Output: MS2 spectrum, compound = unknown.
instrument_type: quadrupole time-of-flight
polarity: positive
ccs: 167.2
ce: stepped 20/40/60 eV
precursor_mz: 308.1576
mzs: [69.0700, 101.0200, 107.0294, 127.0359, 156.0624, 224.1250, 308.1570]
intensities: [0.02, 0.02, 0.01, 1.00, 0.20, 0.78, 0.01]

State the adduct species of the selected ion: [M+H]+. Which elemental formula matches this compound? C16H19F2N3O. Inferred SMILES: Cc1nnc(CN(Cc2cc(F)ccc2F)C2CCCC2)o1.
